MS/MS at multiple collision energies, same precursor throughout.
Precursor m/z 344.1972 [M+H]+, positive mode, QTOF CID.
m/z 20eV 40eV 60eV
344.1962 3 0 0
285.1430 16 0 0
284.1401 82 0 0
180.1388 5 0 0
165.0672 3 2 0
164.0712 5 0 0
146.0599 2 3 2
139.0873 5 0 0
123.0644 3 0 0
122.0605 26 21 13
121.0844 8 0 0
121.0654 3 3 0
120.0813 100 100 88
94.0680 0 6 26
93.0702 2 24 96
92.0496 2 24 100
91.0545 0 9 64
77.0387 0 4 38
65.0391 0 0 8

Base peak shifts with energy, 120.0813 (C8H10N+) first, then 92.0496 (C6H6N+) at the top of the ramp.
Empirical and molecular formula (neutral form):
C19H25N3O3
Proposed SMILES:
COc1ncccc1CNC(=O)NCc1ccccc1COC(C)C
